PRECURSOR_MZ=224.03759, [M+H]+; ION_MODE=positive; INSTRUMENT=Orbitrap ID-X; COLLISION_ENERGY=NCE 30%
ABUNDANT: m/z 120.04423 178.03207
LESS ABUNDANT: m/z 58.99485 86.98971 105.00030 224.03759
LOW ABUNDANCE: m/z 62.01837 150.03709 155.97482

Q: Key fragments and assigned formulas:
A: 178.03207 C9H8NOS+, 120.04423 C7H6NO+, 105.00030 C3H5O2S+, 86.98971 C3H3OS+, 58.99485 C2H3S+
Q: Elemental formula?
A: C10H9NO3S
Q: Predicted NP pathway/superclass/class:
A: Alkaloids / Serine alkaloids
Q: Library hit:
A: Dihydroaeruginoic acid
Q: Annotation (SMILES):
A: O=C(O)C1CSC(c2ccccc2O)=N1
Q: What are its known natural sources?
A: Zymoseptoria tritici, Septoria tritici
